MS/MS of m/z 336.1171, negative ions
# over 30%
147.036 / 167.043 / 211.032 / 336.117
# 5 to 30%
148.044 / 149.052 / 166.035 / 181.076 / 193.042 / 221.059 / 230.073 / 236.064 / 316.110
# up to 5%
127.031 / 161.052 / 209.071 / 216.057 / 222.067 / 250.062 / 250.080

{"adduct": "[M-H]-", "candidate_formulas": "C13H18F3N3O4 (-1.7 ppm), C16H17F2N3O3 (+1.7 ppm), C14H22F2NO4P (-3.2 ppm), C18H24ClNOS (-6.9 ppm); 59 CHNOPSFCl formulas within 10 ppm", "formula": "C16H17F2N3O3", "smiles": "O=C(c1cccc2[nH]c(C(F)F)nc12)N1CCOC2(CCOC2)C1", "instrument": "Bruker timsTOF Pro 2", "collision_energy": "40 eV", "ccs": "171.6"}
